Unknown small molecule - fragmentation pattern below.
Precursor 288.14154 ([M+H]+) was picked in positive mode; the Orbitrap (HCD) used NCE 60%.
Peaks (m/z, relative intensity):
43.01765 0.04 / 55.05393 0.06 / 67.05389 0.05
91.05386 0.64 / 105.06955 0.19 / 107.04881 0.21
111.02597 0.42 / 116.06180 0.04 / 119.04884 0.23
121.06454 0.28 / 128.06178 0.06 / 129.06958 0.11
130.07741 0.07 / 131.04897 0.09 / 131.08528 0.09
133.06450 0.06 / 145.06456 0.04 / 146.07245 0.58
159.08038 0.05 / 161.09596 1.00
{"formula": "C17H21NOS", "class": "Tetralins", "groups": "methoxy, secondary amine, benzene ring, thiophene", "smiles": "COc1cccc2c1CCC(NCCc1cccs1)C2"}
